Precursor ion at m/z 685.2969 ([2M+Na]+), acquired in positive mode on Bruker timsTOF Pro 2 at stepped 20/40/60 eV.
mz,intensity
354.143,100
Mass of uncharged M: 331.1532. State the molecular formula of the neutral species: C17H21N3O4. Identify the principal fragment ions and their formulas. 354.143 C17H21N3NaO4+.
